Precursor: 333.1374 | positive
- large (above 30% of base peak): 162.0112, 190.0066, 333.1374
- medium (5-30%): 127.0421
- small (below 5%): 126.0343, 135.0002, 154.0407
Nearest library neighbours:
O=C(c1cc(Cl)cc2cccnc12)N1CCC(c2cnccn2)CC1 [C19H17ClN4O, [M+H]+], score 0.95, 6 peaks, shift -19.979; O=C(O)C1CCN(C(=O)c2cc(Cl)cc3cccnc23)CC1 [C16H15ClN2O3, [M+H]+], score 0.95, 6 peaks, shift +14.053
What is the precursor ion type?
[M+H]+
So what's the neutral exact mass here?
332.1292
Provide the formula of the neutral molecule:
C18H21ClN2O2
Functional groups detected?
amide; benzene ring; pyridine; pyrrolidine; aryl chloride
What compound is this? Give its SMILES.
CC(C)COC1CCN(C(=O)c2cc(Cl)cc3cccnc23)C1
Name:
6-chloro-8-[3-(2-methylpropoxy)pyrrolidine-1-carbonyl]quinoline
Which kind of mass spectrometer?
Bruker timsTOF Pro 2
Energy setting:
stepped 20/40/60 eV
